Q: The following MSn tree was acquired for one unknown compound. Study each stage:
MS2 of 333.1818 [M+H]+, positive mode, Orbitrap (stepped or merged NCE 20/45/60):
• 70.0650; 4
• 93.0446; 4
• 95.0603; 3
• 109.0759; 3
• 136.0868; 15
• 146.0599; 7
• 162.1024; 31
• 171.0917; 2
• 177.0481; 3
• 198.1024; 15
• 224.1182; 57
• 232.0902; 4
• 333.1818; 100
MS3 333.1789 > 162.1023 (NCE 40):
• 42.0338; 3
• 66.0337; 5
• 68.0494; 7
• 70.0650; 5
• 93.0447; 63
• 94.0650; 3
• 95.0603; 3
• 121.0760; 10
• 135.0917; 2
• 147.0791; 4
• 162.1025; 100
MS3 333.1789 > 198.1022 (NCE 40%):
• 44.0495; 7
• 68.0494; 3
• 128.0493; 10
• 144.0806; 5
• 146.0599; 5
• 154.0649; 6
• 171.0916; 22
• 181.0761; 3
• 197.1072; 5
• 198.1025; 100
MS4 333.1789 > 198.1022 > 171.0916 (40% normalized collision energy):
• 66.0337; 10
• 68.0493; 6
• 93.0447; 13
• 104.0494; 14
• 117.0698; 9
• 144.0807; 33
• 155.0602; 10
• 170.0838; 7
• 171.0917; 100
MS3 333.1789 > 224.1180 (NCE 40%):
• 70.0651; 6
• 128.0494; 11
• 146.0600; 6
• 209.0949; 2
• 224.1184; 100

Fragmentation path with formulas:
C19H21N6+ -(C10H9N3)-> C9H12N3+
C19H21N6+ -(C7H9N3)-> C12H12N3+ -(CHN)-> C11H11N2+
C19H21N6+ -(C5H7N3)-> C14H14N3+
Question: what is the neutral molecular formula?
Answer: C19H20N6
Question: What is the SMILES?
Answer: Cc1nccc(N2CCN(c3cc(-c4ccccc4)ncn3)CC2)n1
